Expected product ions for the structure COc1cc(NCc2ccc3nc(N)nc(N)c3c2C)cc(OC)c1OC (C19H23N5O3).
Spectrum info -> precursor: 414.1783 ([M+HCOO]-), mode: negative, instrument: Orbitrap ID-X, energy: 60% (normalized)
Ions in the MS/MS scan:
mass/charge & Height (%) \\
185.083 & 12 \\
167.058 & 27 \\
152.035 & 100 \\
143.061 & 4 \\
137.012 & 3 \\
44.998 & 22 \\
